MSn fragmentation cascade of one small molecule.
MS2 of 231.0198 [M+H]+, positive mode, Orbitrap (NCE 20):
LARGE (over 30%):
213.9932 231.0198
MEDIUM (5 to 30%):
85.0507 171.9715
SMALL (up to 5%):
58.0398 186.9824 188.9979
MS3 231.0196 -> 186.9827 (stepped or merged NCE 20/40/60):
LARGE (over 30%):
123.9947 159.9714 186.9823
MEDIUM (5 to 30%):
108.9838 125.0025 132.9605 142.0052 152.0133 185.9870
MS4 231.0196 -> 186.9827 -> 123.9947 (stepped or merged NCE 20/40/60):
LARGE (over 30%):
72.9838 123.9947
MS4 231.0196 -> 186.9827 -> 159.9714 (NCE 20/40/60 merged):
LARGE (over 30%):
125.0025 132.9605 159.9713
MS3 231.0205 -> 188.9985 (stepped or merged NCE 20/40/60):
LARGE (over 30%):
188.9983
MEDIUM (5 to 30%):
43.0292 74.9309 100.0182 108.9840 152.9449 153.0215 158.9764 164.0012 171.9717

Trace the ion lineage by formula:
C8H9Cl2N4+ -(CH4N2)-> C7H5Cl2N2+ -(CHN)-> C6H4Cl2N+
C8H9Cl2N4+ -(CH2N2)-> C7H7Cl2N2+
Q: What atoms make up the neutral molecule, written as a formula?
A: C8H8Cl2N4
Q: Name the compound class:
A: Halobenzenes
Q: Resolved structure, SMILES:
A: NC(N)=NN=Cc1c(Cl)cccc1Cl
Q: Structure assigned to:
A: guanabenz
